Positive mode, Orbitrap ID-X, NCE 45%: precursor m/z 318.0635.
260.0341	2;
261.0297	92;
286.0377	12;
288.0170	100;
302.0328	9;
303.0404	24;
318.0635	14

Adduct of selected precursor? [M+H]+. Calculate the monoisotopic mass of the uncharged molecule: 317.0567. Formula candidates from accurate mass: C15H12ClN3O3 (-1.6 ppm), C13H16FNO3S2 (+2.1 ppm), C9H12F4N3O3P (+3.1 ppm), C8H8F5N5O3 (+4.7 ppm); 33 CHNOPSFCl formulas within 5 ppm. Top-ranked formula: C15H12ClN3O3. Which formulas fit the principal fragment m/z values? 303.0404 C14H10ClN3O3+, 302.0328 C14H9ClN3O3+, 288.0170 C13H7ClN3O3+, 286.0377 C14H9ClN3O2+. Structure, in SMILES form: COc1c(Cl)cc(-c2nc3ncccc3o2)cc1NC(C)=O.
